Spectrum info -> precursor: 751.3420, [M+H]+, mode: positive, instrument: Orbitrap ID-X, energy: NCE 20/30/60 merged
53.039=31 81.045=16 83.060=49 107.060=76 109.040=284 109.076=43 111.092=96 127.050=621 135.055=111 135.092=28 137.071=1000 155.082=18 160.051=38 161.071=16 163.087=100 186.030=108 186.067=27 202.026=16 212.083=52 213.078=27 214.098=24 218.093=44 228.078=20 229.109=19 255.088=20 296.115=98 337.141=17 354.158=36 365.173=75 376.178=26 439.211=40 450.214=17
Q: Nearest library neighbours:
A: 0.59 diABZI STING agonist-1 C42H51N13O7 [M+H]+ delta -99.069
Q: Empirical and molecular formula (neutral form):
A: C37H42N12O6
Q: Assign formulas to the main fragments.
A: 296.115 C15H14N5O2+; 186.030 C9H4N3O2+; 137.071 C7H9N2O+; 135.055 C7H7N2O+; 109.040 C5H5N2O+
Q: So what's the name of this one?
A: STING agonist-3
Q: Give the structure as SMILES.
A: CCn1nc(C)cc1C(=O)Nc1nc2cc(C(N)=O)ccc2n1CC=CCn1c(NC(=O)c2cc(C)nn2CC)nc2cc(C(N)=O)cc(OCCCO)c21
